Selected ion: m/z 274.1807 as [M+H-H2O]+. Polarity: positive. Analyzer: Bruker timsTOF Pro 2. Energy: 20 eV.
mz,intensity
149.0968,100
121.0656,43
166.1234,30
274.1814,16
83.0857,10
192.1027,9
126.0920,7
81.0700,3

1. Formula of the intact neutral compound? C17H25NO3
2. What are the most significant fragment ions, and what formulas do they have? 192.1027 C11H14NO2+; 166.1234 C10H16NO+; 149.0968 C10H13O+; 126.0920 C7H12NO+; 121.0656 C8H9O+; 83.0857 C6H11+; 81.0700 C6H9+
3. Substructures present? amide, alcohol, methoxy, benzene ring
4. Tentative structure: COc1cccc(CC(C)NC(=O)CC2(O)CCCC2)c1
